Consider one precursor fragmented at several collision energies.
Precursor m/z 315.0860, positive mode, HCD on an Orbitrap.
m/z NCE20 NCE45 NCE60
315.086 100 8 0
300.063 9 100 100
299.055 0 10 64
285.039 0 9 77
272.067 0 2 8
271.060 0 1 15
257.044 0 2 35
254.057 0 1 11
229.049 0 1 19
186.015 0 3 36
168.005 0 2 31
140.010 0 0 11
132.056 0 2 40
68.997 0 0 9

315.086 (C17H15O6+) is most intense at low collision energy but is overtaken by 300.063 (C16H12O6+) at high collision energy.
Question: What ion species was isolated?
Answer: [M+H]+
Question: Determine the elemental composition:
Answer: C17H14O6
Question: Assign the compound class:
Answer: Phenylpropanoids and polyketides > Isoflavonoids
Question: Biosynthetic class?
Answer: Shikimates and Phenylpropanoids; Isoflavonoids
Question: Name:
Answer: Irisolidone
Question: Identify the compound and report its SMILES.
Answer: COc1ccc(-c2coc3cc(O)c(OC)c(O)c3c2=O)cc1
